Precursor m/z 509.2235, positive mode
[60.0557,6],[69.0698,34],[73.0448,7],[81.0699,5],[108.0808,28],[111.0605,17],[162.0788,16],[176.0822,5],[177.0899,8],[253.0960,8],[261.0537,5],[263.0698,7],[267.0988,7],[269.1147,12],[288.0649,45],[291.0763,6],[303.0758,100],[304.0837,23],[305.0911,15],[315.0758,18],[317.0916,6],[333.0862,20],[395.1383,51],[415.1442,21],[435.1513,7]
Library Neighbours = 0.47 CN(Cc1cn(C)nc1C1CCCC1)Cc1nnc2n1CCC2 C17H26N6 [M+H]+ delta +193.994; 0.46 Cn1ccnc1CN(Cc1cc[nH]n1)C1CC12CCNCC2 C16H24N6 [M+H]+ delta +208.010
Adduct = [M+H]+
Candidate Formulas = C24H31ClF2N6O2 (-0.6 ppm), C21H40ClF2O7P (-1.2 ppm), C16H38ClN6O8P (-3.0 ppm), C20H42Cl2N2O6S (+4.3 ppm); 159 CHNOPSFCl formulas within 5 ppm
Formula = C24H31ClF2N6O2
Fragments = 395.1383 C20H20ClN6O+, 303.0758 C13H12ClN6O+, 288.0649 C13H11ClN5O+
Rdbe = 11
Class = Organoheterocyclic compounds > Benzimidazoles
Smiles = CC1CN(c2ncc(Cl)c(Nc3ccc4c(c3)n(CCC(C)(C)O)c(=O)n4C)n2)CC(C)C1(F)F
Instrument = Orbitrap ID-X
Collision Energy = 60% (normalized)
